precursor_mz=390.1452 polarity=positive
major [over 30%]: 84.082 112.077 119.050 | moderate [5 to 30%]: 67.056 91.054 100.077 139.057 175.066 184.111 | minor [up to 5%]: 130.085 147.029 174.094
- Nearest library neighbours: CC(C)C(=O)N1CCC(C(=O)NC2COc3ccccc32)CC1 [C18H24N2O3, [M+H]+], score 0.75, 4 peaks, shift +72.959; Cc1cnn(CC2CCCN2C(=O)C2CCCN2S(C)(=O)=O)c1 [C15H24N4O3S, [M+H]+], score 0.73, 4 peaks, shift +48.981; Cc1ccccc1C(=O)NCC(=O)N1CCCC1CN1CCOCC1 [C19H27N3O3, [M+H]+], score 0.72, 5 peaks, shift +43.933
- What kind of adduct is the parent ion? [M+Na]+
- Formula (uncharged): C17H25N3O4S
- What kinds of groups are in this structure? amide; sulfonamide; benzene ring; pyrrolidine
- 2D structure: CNS(=O)(=O)CC1CCCN1C(=O)C(C)NC(=O)c1cccc(C)c1
- What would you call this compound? 3-methyl-N-(1-{2-[(methylsulfamoyl)methyl]pyrrolidin-1-yl}-1-oxopropan-2-yl)benzamide
- MS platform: Bruker timsTOF Pro 2
- Collision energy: 60 eV
- CCS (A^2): 190.3
